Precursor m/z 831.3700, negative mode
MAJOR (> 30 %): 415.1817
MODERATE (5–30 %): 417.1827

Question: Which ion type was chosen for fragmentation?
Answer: [2M-H]-
Question: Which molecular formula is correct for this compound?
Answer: C21H28N4O3S
Question: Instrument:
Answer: Bruker timsTOF Pro 2
Question: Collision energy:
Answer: 20 eV
Question: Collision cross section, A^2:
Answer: 281.7
